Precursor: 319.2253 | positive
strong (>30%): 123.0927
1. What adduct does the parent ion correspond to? [M+H]+
2. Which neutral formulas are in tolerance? C14H31N4O2P (-1.4 ppm), C18H29F3O (+3.1 ppm), C16H26N6O (+3.8 ppm); 13 CHNOPSFCl formulas within 10 ppm
3. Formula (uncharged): C16H26N6O
4. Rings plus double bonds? 7
5. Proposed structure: C(c1c(C)nn(C)c1C)N1CCCC(O)(Cc2nncn2C)C1
6. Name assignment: 3-[(4-methyl-4H-1,2,4-triazol-3-yl)methyl]-1-[(1,3,5-trimethyl-1H-pyrazol-4-yl)methyl]piperidin-3-ol
7. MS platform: Bruker timsTOF Pro 2
8. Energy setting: 20/40/60 eV combined
